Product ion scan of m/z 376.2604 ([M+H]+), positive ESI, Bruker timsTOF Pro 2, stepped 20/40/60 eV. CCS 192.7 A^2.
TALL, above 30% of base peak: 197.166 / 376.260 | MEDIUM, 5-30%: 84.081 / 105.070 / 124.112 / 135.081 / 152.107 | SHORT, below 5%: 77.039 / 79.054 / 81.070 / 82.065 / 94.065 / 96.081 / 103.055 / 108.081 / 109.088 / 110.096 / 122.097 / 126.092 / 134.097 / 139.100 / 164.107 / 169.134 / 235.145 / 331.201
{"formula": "C21H33N3O3", "smiles": "COc1ccccc1CCNC(=O)CN1CCOC2CC(N(C)C)CCC21"}
